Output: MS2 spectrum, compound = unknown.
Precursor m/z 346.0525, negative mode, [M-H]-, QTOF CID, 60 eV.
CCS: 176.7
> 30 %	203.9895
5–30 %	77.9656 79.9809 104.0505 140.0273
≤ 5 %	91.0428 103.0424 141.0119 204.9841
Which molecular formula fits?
C14H18ClNO5S
Putative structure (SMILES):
Cc1ccc(S(=O)(=O)NCC2(C(=O)O)CCOCC2)cc1Cl
